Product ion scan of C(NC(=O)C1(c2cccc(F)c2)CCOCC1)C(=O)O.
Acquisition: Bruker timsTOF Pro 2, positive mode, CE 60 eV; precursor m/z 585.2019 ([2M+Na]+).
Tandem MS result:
304.0957: 100%; 121.0441: 13%; 72.0943: 2%; 213.0910: 2%
Ion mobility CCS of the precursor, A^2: 231.5
